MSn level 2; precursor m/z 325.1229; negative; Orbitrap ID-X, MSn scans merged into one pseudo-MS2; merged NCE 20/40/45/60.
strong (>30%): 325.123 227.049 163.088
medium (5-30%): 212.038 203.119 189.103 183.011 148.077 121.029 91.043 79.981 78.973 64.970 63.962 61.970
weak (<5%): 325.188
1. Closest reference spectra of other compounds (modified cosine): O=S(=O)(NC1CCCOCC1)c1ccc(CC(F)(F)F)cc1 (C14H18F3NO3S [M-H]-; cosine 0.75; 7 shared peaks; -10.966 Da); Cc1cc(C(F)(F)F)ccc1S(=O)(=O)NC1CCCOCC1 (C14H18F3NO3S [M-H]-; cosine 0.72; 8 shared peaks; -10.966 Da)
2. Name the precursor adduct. [M-H]-
3. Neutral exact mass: 326.1300
4. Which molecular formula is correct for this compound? C15H22N2O4S
5. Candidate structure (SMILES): CN(C)C(=O)c1cccc(S(=O)(=O)NC2CCCOCC2)c1
